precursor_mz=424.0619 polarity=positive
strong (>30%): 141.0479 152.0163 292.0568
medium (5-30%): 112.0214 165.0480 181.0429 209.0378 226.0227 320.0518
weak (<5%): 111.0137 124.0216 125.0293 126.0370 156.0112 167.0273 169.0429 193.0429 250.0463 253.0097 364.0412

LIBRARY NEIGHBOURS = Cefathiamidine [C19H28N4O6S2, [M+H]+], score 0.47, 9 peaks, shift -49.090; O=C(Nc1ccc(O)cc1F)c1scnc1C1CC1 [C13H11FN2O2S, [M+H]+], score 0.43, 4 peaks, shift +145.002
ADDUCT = [M+H]+
FORMULA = C17H17N3O6S2
SMILES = CC(=O)OCC1=C(C(=O)O)N2C(=O)C(NC(=O)CSc3ccncc3)C2SC1
NAME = cephapirin
INSTRUMENT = Orbitrap ID-X
COLLISION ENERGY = NCE 20%
